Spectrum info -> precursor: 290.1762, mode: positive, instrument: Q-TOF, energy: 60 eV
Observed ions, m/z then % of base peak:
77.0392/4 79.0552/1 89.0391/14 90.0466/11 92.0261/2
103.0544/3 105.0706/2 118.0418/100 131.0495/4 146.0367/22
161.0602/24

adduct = [M+H]+
formula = C17H23NO3
smiles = CCOC1CCN(Cc2cc3cc(OC)ccc3o2)CC1
name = 4-ethoxy-1-[(5-methoxy-1-benzofuran-2-yl)methyl]piperidine
